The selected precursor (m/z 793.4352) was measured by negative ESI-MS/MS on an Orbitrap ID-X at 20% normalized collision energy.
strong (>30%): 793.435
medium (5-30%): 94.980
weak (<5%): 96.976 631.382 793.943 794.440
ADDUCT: [M-H]-
FORMULA: C42H66O14
CLASS: Terpene glycosides
NP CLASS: Terpenoids / Triterpenoids
SMILES: CC1(C)CCC2(C(=O)OC3OC(CO)C(O)C(O)C3O)CCC3(C)C(=CCC4C5(C)CCC(OC6OC(C(=O)O)C(O)C(O)C6O)C(C)(C)C5CCC43C)C2C1
NAME: Wedelin
